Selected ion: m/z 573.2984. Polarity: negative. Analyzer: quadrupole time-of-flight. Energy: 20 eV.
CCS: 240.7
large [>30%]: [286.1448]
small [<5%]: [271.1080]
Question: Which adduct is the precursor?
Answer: [2M-H]-
Question: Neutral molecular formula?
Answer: C17H21NO3
Question: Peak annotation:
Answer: 286.1448 C17H20NO3-
